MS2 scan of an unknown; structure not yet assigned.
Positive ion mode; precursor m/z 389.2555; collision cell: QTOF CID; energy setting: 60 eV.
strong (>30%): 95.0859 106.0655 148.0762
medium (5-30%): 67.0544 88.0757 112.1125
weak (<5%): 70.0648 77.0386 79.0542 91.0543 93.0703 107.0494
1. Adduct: [M+H]+
2. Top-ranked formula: C21H32N4O3
3. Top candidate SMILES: CC(=O)Nc1cccc(CNC(=O)NCC2(N3CCOCC3)CCCCC2)c1
